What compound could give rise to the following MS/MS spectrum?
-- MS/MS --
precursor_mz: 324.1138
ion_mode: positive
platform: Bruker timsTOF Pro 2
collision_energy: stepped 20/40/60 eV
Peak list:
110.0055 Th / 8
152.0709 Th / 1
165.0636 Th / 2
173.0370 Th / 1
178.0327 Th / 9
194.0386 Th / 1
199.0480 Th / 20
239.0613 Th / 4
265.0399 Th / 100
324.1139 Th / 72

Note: [M+Na]+ assumed; M = 324.1138 - 22.9892 = 301.1246 Da.
Candidates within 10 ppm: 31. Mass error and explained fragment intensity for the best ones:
C15H21ClFNO2 +0.3 ppm, 92%
C14H21FNO3P +0.9 ppm, 99%
C13H17F2N3O3 +2.6 ppm, 100%
C9H16FN9S +4.1 ppm, 100%
C11H14F3N7 -5.6 ppm, 94%
Tied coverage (C13H17F2N3O3 / C9H16FN9S). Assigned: C13H17F2N3O3 | +2.6 ppm | RDBE 6
Can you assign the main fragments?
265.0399 C10H8F2N2NaO3+, loss of C3H9N
239.0613 C9H10F2N2NaO2+, loss of C4H7NO
199.0480 C9H8N2NaO2+, loss of C4H9F2NO
The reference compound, CCCNC(=O)NC(=O)CNc1ccccc1OC(F)F, has the formula C13H17F2N3O3.
